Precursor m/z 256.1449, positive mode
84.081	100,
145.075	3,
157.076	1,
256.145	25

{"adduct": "[M+H]+", "candidate_formulas": "C15H17N3O (+1.8 ppm), C13H22NO2P (-4.7 ppm), C14H22ClNO (-5.4 ppm), C11H23ClFNO2 (-9.8 ppm); 11 CHNOPSFCl formulas within 10 ppm", "formula": "C15H17N3O", "smiles": "O=C(CN1CCCC1)Nc1cnc2ccccc2c1", "instrument": "Bruker timsTOF Pro 2", "collision_energy": "20/40/60 eV combined", "ccs": "165.7"}
